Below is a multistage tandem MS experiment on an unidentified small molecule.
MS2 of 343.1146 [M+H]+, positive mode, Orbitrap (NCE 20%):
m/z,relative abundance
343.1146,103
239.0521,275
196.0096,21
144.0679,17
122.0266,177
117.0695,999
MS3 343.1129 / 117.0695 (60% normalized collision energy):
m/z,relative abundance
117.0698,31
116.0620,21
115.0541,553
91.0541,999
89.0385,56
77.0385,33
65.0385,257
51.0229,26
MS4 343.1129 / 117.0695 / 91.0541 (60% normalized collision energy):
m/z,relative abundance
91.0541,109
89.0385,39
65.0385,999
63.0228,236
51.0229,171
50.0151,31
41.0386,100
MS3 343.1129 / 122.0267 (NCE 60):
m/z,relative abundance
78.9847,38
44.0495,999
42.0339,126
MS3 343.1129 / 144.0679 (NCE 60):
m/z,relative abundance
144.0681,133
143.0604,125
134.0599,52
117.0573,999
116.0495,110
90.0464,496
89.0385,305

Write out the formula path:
C15H23N2O3S2+, minus C6H14N2O3S2 gives C9H9+, minus C2H2 gives C7H7+
C15H23N2O3S2+, minus C12H15NOS gives C3H8NO2S+
- Deduce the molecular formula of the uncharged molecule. C15H22N2O3S2
- Connectivity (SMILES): CN(CC(=O)N1CCSC(c2ccccc2)CC1)S(C)(=O)=O
